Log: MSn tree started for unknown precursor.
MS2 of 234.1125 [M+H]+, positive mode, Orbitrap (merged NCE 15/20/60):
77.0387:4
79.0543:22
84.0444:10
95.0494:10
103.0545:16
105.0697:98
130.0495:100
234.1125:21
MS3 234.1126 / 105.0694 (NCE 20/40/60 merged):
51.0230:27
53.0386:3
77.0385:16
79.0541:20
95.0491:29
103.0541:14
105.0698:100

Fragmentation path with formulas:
C13H16NO3+, minus C5H7NO3 gives C8H9+
Predicted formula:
C13H15NO3
Proposed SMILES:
C1C(C(=O)O)CC(=O)N1C(C)c1ccccc1
